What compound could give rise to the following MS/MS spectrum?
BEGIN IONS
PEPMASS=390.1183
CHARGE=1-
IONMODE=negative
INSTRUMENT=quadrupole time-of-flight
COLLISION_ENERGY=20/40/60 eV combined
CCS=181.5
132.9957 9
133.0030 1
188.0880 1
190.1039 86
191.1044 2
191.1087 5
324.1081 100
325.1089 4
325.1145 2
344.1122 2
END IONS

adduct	[M+HCOO]-
neutral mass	345.1210
precursor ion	C17H22F2NO5S-
fragments	324.1081 C16H19FNO3S-, 190.1039 C12H13FN-
formula	C16H21F2NO3S
groups	amide; benzene ring; aryl fluoride
smiles	CC(C(=O)NCC1(c2c(F)cccc2F)CCCC1)S(C)(=O)=O
